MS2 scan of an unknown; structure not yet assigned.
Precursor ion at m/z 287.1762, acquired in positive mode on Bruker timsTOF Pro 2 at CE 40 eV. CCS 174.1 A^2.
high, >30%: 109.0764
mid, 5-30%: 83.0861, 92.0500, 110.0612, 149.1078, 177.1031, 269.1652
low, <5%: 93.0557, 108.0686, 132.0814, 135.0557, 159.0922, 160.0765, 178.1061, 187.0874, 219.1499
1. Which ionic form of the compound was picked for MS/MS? [M+H]+
2. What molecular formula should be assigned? C17H22N2O2
3. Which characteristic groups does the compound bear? amide; benzene ring
4. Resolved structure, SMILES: O=C(Nc1cccc(NC(=O)C2CC2)c1)C1CCCCC1
5. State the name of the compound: N-(3-cyclopropaneamidophenyl)cyclohexanecarboxamide
